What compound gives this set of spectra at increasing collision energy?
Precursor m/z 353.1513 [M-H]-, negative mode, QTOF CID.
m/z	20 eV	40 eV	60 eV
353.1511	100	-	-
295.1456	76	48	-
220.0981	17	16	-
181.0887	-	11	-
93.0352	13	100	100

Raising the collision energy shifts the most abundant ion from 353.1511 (C20H21N2O4-) to 93.0352 (C6H5O-).
1. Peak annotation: 295.1456 C18H19N2O2-; 93.0352 C6H5O-
2. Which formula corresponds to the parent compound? C20H22N2O4
3. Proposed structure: O=C(COc1ccccc1)Nc1ccc(CC(=O)N2CCOCC2)cc1
